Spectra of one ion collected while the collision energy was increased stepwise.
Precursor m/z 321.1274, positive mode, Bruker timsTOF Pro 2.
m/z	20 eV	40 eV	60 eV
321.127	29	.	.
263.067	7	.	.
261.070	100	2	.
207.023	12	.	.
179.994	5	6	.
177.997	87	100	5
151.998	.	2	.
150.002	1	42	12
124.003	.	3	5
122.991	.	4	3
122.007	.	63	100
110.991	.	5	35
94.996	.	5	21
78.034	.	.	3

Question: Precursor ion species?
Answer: [M+H]+
Question: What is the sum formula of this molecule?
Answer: C16H20N2O3S
Question: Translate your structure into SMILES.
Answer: CCCOC1CCCN(C(=O)c2ncoc2-c2cccs2)C1
